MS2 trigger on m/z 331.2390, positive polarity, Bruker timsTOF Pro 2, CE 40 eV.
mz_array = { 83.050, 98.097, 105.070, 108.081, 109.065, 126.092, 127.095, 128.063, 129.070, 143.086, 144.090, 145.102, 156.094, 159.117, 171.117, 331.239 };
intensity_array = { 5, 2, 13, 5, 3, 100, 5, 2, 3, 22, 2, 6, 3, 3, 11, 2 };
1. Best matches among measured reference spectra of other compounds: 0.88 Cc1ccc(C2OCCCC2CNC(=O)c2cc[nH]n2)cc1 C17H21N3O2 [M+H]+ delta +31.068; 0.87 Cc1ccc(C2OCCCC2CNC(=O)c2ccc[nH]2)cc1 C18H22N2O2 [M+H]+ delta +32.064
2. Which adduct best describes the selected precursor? [M+H]+
3. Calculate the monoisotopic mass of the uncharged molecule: 330.2307
4. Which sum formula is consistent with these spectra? C20H30N2O2
5. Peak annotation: 171.117 C13H15+; 145.102 C11H13+; 143.086 C11H11+; 126.092 C7H12NO+; 109.065 C7H9O+; 108.081 C7H10N+; 105.070 C8H9+; 83.050 C5H7O+
6. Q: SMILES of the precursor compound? Cc1ccccc1C1(CNC(=O)CC2CCCNC2)CCOCC1
